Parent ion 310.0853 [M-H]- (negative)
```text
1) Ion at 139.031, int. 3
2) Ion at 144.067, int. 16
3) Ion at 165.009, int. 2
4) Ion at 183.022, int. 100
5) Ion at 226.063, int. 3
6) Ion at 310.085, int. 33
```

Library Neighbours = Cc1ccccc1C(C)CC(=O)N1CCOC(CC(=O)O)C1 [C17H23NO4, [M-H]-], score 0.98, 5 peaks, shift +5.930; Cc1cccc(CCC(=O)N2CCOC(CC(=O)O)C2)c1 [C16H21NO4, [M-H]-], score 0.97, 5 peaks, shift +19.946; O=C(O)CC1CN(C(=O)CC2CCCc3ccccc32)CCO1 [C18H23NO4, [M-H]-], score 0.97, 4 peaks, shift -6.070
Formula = C15H18ClNO4
Fragments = 226.063 C11H13ClNO2-, 144.067 C6H10NO3-
Name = 2-{4-[3-(4-chlorophenyl)propanoyl]morpholin-2-yl}acetic acid
Smiles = O=C(O)CC1CN(C(=O)CCc2ccc(Cl)cc2)CCO1
Instrument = Bruker timsTOF Pro 2
Collision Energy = stepped 20/40/60 eV
Ccs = 173.5
